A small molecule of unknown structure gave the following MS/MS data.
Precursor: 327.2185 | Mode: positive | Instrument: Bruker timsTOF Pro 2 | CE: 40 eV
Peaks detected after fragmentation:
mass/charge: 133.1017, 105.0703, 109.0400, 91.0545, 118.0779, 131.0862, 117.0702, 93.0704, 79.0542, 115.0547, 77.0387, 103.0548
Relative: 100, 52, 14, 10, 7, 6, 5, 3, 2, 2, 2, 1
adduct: [M+H]+
formula: C19H26N4O
groups: amide; tertiary amine; benzene ring; piperazine; pyrazole
smiles: Cc1[nH]ncc1C(=O)N1CCN(Cc2ccc(C(C)C)cc2)CC1
